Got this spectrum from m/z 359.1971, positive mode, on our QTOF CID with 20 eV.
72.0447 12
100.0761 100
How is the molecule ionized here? [M+H]+. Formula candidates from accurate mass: C20H26N2O4 (+1.6 ppm), C14H27N6O3P (+4.5 ppm), C12H27FN4O7 (+9.6 ppm); 55 CHNOPSFCl formulas within 10 ppm. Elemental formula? C20H26N2O4. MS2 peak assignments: 100.0761 C5H10NO+; 72.0447 C3H6NO+. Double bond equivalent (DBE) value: 9. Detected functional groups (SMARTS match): carbamate, benzene ring. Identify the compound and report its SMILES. CCN(CC)C(=O)Oc1cccc2c(OC(=O)N(CC)CC)cccc12.
